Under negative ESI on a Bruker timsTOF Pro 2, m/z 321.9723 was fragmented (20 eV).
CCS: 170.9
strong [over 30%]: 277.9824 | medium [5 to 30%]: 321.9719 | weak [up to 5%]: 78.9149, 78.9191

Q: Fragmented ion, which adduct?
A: [M-H]-
Q: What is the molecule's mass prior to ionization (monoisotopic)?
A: 322.9793
Q: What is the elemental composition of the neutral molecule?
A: C13H10BrNO4
Q: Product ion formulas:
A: 277.9824 C12H9BrNO2-
Q: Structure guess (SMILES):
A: N(C(=O)c1coc(Br)c1)c1ccc(C)c(C(=O)O)c1
